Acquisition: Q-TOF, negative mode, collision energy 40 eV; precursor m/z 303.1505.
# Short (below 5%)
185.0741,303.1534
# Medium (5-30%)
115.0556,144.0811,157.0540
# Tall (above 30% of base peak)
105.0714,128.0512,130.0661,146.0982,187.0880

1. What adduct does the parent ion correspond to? [M-H]-
2. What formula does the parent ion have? C20H19N2O-
3. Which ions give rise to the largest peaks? 187.0880 C11H11N2O-, 157.0540 C10H7NO-, 146.0982 C10H12N-, 144.0811 C10H10N-, 130.0661 C9H8N-, 128.0512 C9H6N-, 115.0556 C9H7-, 105.0714 C8H9-
4. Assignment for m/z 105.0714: C8H9-
5. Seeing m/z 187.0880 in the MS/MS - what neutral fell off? C9H8
6. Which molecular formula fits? C20H20N2O
7. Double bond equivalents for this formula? 12
8. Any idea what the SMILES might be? CN(C(=O)Cc1c[nH]c2ccccc12)C1Cc2ccccc2C1
